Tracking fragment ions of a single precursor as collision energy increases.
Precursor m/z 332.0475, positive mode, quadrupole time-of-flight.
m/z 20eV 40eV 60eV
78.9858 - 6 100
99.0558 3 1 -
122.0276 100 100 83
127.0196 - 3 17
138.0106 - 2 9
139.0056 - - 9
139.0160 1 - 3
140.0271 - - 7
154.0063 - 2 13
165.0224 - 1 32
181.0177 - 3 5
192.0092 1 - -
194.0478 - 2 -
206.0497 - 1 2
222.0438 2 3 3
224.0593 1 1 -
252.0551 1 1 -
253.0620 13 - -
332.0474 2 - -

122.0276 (C3H8NO2S+) dominates at low energy and 78.9858 (CH3O2S+) at high energy.
State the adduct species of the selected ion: [M+H]+
Annotate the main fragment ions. 122.0276 C3H8NO2S+; 78.9858 CH3O2S+
Which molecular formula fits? C12H14ClN3O4S
Annotated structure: CS(=O)(=O)N(C)Cc1nc(-c2cccc(Cl)c2OC)no1
Q: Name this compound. N-{[3-(3-chloro-2-methoxyphenyl)-1,2,4-oxadiazol-5-yl]methyl}-N-methylmethanesulfonamide
